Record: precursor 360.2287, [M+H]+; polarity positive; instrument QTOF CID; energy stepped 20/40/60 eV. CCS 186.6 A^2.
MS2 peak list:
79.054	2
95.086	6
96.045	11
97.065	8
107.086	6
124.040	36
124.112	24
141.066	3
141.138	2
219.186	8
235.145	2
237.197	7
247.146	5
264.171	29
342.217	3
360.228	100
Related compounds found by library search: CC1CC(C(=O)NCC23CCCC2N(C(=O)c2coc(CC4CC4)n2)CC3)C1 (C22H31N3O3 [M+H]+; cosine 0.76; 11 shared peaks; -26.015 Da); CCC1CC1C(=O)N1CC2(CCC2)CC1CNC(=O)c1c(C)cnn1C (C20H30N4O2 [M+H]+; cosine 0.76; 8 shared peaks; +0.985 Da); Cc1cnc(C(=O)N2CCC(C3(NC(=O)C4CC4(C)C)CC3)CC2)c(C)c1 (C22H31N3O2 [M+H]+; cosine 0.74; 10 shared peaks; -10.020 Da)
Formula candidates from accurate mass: C20H29N3O3 (+1.5 ppm), C17H33ClF3NO (+3.2 ppm), C14H30N7O2P (+4.4 ppm), C20H32ClF2N (+6.4 ppm), C12H30FN5O6 (+9.5 ppm); 28 CHNOPSFCl formulas within 10 ppm
What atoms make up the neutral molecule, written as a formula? C20H29N3O3
Interpreted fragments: 264.171 C14H22N3O2+; 124.112 C8H14N+; 124.040 C6H6NO2+
Connectivity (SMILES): CCC1CC1C(=O)NCC1C2CCCC1N(C(=O)CCc1ccon1)C2
